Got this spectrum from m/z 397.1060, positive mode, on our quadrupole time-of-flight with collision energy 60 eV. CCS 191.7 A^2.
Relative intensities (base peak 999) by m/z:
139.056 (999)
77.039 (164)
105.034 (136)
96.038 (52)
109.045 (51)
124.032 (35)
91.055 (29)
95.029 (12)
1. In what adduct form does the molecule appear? [M+H]+
2. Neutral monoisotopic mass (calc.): 396.0978
3. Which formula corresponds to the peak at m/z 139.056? C8H8FO+
4. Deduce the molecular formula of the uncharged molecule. C18H21FN2O3S2
5. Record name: 2-{[(3-fluoro-4-methoxyphenyl)methyl]sulfanyl}-5-(piperidine-1-sulfonyl)pyridine
6. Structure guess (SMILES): COc1ccc(CSc2ccc(S(=O)(=O)N3CCCCC3)cn2)cc1F
